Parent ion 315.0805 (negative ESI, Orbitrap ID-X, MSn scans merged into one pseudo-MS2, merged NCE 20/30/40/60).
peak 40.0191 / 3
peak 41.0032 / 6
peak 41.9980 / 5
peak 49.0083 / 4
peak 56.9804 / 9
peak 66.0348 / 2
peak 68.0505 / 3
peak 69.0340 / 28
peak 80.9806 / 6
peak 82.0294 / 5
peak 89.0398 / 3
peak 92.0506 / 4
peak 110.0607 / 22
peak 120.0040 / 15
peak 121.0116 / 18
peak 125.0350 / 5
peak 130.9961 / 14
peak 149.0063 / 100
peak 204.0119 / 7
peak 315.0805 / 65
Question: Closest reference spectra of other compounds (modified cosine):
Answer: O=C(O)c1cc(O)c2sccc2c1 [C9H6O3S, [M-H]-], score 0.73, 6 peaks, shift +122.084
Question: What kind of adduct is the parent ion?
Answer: [M-H]-
Question: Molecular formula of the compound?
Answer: C16H16N2O3S
Question: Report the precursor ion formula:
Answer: C16H15N2O3S-
Question: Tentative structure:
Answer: Cc1noc(C)c1CC(=O)NCc1cc(-c2ccco2)cs1
